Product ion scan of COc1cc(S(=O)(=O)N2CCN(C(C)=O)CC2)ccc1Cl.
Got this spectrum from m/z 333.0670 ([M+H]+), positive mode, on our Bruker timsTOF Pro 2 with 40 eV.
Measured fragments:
strong [30-100%] at m/z 85.0763 [C4H9N2+], 86.0837 [C4H10N2+], 141.0111.
medium [5-30%] at m/z 77.0388 [C6H5+], 111.0001 [C6H4Cl+], 125.9872, 157.0058, 169.0171, 204.9725 [C7H6ClO3S+], 291.0566 [C11H16ClN2O3S+].
Collision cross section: 175.9
